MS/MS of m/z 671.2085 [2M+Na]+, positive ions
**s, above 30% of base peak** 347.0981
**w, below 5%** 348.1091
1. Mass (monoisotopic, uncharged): 324.1086
2. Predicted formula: C16H15F3N2O2
3. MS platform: Bruker timsTOF Pro 2
4. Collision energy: stepped 20/40 eV
5. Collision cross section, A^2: 255.0
